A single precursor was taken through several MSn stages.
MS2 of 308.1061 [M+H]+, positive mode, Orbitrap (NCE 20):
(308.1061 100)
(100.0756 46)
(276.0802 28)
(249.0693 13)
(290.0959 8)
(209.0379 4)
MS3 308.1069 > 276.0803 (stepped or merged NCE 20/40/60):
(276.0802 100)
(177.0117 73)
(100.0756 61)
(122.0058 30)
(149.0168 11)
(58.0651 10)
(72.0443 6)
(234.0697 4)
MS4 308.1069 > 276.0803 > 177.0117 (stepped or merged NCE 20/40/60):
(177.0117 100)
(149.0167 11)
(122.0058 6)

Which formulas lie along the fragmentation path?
C14H18N3O3S+ -(CH4O)-> C13H14N3O2S+ -(C5H9NO)-> C8H5N2OS+
Molecular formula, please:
C14H17N3O3S
Any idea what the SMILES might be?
COC(=O)c1cnc(NCCCNC(C)=O)c2ccsc12
